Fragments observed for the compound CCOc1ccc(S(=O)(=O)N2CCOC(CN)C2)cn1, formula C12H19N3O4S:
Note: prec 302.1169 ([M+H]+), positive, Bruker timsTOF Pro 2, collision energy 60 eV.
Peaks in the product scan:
66.035 / 18 C4H4N+,
68.050 / 2 C4H6N+,
77.039 / 100,
78.035 / 24 C5H4N+,
80.051 / 8 C5H6N+,
82.029 / 6 C4H4NO+,
82.066 / 4 C5H8N+,
86.061 / 5 C4H8NO+,
94.030 / 18 C5H4NO+,
95.037 / 18 C5H5NO+,
98.062 / 4 C5H8NO+,
107.037 / 81 C6H5NO+,
110.024 / 4,
122.061 / 5 C7H8NO+,
157.992 / 24 C5H4NO3S+,
176.001 / 32
